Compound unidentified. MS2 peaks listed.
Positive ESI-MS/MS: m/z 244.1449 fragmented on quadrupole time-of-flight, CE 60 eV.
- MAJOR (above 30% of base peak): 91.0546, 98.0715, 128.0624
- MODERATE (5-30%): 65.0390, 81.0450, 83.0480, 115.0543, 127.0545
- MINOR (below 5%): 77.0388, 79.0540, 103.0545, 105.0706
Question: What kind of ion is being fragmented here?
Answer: [M+H]+
Question: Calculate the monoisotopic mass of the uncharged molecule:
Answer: 243.1372
Question: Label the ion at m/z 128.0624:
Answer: C10H8+
Question: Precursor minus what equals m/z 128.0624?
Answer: C4H10N3O
Question: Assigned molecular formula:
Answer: C14H17N3O
Question: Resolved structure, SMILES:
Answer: Cc1cc(NC(=O)CCCc2ccccc2)[nH]n1
